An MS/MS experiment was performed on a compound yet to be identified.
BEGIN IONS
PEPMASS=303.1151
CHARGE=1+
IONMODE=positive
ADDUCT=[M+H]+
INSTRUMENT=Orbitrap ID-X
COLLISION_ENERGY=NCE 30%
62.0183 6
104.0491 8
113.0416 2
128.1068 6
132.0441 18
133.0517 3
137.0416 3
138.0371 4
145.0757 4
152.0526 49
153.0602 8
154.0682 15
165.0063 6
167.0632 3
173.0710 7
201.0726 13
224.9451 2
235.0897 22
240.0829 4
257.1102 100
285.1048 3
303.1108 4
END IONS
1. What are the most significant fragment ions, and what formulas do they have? 257.1102 C15H17N2S+; 152.0526 C8H10NS+; 132.0441 C8H6NO+
2. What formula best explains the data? C16H18N2O2S
3. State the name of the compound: N'-[1-(5-ethyl-2-thienyl)ethylidene]-2-hydroxy-2-phenylacetohydrazide
4. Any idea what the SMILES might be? CCc1ccc(C(C)=NNC(=O)C(O)c2ccccc2)s1
